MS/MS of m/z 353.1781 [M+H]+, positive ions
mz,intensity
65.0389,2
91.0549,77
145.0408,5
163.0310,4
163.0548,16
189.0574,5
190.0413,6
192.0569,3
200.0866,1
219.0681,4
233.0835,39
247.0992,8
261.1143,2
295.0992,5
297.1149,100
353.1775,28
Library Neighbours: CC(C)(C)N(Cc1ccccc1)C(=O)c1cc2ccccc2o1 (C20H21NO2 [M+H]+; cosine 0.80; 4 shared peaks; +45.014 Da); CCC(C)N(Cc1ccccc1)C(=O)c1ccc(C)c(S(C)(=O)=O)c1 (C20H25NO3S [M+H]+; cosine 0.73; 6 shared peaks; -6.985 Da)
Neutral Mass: 352.1699
Formula: C20H21FN4O
Fragments: 297.1149 C16H14FN4O+; 295.0992 C16H12FN4O+; 247.0992 C12H12FN4O+; 233.0835 C11H10FN4O+; 219.0681 C10H8FN4O+; 192.0569 C9H7FN3O+; 190.0413 C9H5FN3O+; 189.0574 C9H6FN4+
Name: N-benzyl-N-(butan-2-yl)-3-fluoro-4-(1H-1,2,4-triazol-1-yl)benzamide
Smiles: CCC(C)N(Cc1ccccc1)C(=O)c1ccc(-n2cncn2)c(F)c1
Instrument: Bruker timsTOF Pro 2
Collision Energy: 40 eV
Ccs: 193.8
